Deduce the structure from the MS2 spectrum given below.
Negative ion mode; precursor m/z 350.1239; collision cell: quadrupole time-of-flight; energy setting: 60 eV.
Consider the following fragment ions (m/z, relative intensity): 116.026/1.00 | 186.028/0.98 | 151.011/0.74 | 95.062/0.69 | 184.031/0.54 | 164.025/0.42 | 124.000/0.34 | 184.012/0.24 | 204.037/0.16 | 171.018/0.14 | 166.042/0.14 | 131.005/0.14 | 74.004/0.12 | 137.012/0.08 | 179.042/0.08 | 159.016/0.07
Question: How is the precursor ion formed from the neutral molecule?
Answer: [M-H]-
Question: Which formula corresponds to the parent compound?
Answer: C16H16F3N5O
Question: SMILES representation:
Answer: Cc1nn(C)cc1C1OCCC1Nc1nc(C(F)(F)F)ccc1C#N
